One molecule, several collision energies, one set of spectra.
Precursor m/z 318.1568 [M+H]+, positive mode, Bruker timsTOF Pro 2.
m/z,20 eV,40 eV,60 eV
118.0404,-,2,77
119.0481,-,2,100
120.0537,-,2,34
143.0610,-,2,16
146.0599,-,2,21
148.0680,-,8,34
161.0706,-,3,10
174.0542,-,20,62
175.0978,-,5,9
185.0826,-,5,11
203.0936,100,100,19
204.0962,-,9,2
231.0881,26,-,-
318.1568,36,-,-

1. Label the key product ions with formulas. 231.0881 C11H11N4O2+, 203.0936 C10H11N4O+, 185.0826 C10H9N4+, 118.0404 C6H4N3+
2. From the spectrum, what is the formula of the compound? C15H19N5O3
3. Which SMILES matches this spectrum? CCC(NC(=O)c1ccc2nncn2c1)C(=O)N1CCOCC1
4. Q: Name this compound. N-[1-(morpholin-4-yl)-1-oxobutan-2-yl]-[1,2,4]triazolo[4,3-a]pyridine-6-carboxamide
